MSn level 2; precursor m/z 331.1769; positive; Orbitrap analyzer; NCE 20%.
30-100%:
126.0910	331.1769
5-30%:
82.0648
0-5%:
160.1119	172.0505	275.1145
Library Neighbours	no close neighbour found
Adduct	[M+H]+
Formula	C17H22N4O3
Fragments	126.0910 C7H12NO+, 82.0648 C5H8N+
Rdbe	9
Groups	amide; secondary amine; benzene ring; pyrrolidine
Smiles	Cc1noc(COc2ccc(NC(=O)CCC3CCNC3)cc2)n1
